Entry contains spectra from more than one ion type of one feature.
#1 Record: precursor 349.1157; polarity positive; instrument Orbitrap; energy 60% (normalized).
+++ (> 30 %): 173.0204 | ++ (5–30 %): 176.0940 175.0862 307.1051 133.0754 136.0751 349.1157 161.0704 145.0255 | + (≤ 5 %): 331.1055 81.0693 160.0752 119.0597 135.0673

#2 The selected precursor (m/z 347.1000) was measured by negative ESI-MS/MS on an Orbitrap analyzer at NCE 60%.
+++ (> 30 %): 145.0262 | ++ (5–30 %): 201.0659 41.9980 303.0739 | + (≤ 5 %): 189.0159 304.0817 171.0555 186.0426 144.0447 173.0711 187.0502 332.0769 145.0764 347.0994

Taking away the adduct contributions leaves 348.1084 from 349.1157 as [M+H]+; 348.1073 from 347.1000 as [M-H]-.
1. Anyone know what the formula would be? C18H15F3N2O2
2. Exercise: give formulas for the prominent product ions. from the [M+H]+ precursor, 307.1051 C16H14F3N2O+, 176.0940 C10H12N2O+, 175.0862 C10H11N2O+, 173.0204 C8H4F3O+, 133.0754 C8H9N2+
3. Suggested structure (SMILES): FC(F)(F)c1ccc(C(=O)Nc2ccc3c(c2)CCC(=O)N3C)cc1
4. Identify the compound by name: N-(1-methyl-2-oxo-1,2,3,4-tetrahydroquinolin-6-yl)-4-(trifluoromethyl)benzamide
